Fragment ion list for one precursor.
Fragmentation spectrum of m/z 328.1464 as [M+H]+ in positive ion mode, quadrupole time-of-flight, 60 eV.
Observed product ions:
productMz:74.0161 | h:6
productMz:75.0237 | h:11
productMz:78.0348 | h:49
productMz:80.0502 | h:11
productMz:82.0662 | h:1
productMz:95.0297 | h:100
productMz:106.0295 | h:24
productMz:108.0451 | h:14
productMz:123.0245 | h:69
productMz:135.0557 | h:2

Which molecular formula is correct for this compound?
C18H18FN3O2
Deduced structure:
c1cc(C(=O)NC2CCN(C(=O)c3cccnc3)CC2)ccc1F
Assigned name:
4-fluoro-N-[1-(pyridine-3-carbonyl)piperidin-4-yl]benzamide
